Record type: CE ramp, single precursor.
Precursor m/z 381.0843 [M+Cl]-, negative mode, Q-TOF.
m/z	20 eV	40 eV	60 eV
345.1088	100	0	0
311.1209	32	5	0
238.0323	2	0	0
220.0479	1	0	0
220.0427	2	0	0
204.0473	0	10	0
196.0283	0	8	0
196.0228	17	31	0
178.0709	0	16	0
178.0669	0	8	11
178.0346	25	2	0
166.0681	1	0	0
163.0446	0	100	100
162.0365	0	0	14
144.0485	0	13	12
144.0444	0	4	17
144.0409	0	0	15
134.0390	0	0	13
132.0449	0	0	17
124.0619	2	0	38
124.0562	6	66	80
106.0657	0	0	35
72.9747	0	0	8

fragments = 345.1088 C18H18FN2O2S-, 144.0444 C9H6NO-, 132.0449 C8H6NO-, 124.0562 C7H7FN-, 106.0657 C7H8N-
formula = C18H19FN2O2S
smiles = Cc1ccc(NC(=O)CSCC(=O)Nc2cc(F)ccc2C)cc1
